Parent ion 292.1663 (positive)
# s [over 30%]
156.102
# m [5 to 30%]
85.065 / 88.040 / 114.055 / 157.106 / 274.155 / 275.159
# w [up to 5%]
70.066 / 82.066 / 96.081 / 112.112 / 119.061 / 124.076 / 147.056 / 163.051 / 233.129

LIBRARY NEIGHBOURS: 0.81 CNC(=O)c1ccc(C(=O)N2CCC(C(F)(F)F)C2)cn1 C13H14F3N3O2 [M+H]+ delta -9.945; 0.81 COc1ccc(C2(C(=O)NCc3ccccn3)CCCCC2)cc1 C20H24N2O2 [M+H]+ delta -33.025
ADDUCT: [M+H]+
NEUTRAL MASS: 291.1583
CANDIDATE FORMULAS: C15H21N3O3 (+2.5 ppm), C13H23F2N3S (+3.3 ppm), C13H18FN7 (-6.0 ppm), C9H22N7O2P (+6.1 ppm), C8H18FN9O2 (+7.8 ppm); 15 CHNOPSFCl formulas within 10 ppm
FORMULA: C15H21N3O3
RDBE: 7
SMILES: CNC(=O)c1ccc(C(=O)N2CCC(C)(OC)CC2)cn1
INSTRUMENT: Bruker timsTOF Pro 2
COLLISION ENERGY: 40 eV
CCS: 176.1
